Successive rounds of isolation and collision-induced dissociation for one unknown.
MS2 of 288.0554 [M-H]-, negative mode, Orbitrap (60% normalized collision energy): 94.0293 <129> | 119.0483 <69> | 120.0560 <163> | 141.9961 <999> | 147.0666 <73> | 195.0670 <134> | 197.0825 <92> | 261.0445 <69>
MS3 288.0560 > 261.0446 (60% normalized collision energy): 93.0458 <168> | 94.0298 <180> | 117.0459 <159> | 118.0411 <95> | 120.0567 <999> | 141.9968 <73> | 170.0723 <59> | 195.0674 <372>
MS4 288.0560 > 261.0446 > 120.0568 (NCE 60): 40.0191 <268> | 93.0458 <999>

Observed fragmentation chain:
C12H10N5O2S- -(CHN)-> C11H9N4O2S- -(C5H3NO2S)-> C6H6N3-
Question: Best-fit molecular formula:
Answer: C12H11N5O2S
Question: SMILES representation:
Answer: Cc1cnn2cc(NS(=O)(=O)c3cccnc3)cnc12
